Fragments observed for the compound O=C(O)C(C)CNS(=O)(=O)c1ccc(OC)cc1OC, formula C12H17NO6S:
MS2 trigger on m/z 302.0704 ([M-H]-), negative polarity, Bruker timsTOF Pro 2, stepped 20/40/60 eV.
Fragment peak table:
- big peaks (>30%): 216.033 [C8H10NO4S-]
- mid-size peaks (5-30%): 107.037 122.025 201.011 [C7H7NO4S-] 302.070 [C12H16NO6S-]
- small peaks (<5%): 77.965 [NO2S-] 121.030 [C7H5O2-]
Ion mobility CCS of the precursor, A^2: 171.8
